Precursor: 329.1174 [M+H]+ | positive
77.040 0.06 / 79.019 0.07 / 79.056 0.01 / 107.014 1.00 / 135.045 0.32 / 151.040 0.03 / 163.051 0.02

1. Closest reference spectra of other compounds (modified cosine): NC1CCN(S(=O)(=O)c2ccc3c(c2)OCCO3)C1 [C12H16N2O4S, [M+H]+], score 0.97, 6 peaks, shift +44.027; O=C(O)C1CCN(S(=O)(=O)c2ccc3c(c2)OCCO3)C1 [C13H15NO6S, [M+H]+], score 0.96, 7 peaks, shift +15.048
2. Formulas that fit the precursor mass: C14H20N2O5S (+2.5 ppm), C17H17ClN4O (+3.2 ppm), C15H13FN6O2 (+5.2 ppm), C11H18F2N2O7 (+5.8 ppm); 67 CHNOPSFCl formulas within 10 ppm
3. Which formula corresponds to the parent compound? C14H20N2O5S
4. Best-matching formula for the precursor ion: C14H21N2O5S+
5. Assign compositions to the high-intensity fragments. 135.045 C8H7O2+; 107.014 C6H3O2+; 79.019 C5H3O+; 77.040 C6H5+
6. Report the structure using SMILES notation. CCCCN(CC(N)=O)S(=O)(=O)c1ccc2c(c1)OCCO2
7. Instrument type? Bruker timsTOF Pro 2
8. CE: 60 eV
9. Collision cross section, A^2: 171.6
